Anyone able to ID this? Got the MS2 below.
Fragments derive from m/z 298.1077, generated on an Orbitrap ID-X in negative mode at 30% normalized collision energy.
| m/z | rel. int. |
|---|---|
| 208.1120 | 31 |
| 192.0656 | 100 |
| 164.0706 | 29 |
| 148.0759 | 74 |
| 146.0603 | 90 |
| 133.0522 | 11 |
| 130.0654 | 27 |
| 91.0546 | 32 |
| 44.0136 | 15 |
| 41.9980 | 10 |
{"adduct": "[M+HCOO]-", "formula": "C16H15NO2", "groups": "lactone; secondary amine; benzene ring; morpholine", "smiles": "O=C1CNC(c2ccccc2)C(c2ccccc2)O1"}
